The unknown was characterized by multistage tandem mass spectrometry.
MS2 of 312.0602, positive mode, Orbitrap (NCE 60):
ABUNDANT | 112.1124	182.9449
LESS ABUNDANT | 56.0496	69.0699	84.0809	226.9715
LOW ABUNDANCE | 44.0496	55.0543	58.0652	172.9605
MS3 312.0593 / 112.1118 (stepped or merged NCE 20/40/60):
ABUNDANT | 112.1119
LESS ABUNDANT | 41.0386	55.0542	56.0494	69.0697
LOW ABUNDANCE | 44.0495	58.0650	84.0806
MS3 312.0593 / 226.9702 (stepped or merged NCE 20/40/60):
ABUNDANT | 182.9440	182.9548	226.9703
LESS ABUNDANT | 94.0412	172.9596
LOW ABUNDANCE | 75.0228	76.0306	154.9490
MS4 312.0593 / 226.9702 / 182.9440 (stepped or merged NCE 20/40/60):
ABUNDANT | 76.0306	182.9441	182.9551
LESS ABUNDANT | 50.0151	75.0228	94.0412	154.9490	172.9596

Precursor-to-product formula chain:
C14H19BrNO2+, minus C7H5BrO2 gives C7H14N+
C14H19BrNO2+, minus C5H11N gives C9H8BrO2+, minus C2H4O gives C7H4BrO+
{"adduct": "[M+H]+", "formula": "C14H18BrNO2", "smiles": "O=C(OCCN1CCCCC1)c1ccc(Br)cc1"}
